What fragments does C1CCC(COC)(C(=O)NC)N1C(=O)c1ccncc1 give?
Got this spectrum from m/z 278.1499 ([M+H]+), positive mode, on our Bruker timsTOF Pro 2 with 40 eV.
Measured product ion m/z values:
BEGIN PEAKS
78.0347: 12 (C5H4N+)
79.0424: 100 (C5H5N+)
80.0498: 35 (C5H6N+)
82.0659: 18 (C5H8N+)
106.0293: 24 (C6H4NO+)
114.0920: 82 (C6H12NO+)
121.0767: 18 (C7H9N2+)
161.1078: 12 (C10H13N2+)
END PEAKS
CCS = 169.6
